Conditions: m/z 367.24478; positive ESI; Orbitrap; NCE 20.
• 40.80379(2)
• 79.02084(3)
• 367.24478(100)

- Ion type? [M+Na]+
- Candidate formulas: C19H36O5 (-2.1 ppm), C15H32F4N4 (-2.2 ppm), C20H40S2 (-4.6 ppm), C10H30F2N10O (-4.8 ppm); 6 CHNOPSFCl formulas within 5 ppm
- What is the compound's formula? C19H36O5
